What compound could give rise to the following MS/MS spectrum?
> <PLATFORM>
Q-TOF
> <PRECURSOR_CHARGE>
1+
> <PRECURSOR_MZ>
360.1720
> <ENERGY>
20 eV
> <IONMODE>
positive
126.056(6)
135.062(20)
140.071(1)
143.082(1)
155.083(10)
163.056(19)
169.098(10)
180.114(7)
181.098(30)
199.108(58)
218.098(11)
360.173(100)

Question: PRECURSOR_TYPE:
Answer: [M+H]+
Question: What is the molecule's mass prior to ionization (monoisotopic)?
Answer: 359.1645
Question: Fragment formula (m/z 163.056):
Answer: C10H8FO+
Question: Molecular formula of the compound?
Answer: C19H22FN3O3
Question: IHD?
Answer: 10
Question: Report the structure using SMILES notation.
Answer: CNC(=O)C1CC(=O)N(C2CN(C(=O)C3(c4ccc(F)cc4)CC3)C2)C1
Question: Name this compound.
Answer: 1-{1-[1-(4-fluorophenyl)cyclopropanecarbonyl]azetidin-3-yl}-N-methyl-5-oxopyrrolidine-3-carboxamide
